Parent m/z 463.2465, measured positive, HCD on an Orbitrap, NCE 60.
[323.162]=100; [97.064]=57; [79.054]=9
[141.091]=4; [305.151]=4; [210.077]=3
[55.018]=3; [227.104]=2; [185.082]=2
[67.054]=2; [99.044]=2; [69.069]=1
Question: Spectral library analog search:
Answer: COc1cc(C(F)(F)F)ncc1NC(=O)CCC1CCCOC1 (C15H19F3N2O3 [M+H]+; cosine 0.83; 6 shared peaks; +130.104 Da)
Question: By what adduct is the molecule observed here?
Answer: [M+H]+
Question: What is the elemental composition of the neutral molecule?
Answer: C25H30N6O3
Question: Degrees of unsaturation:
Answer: 14
Question: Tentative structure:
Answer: C12(CCC(n3ncc4c(N5CC6CCC(C5)O6)nc(-c5ccc(N)cc5)nc43)CC1)OCCO2
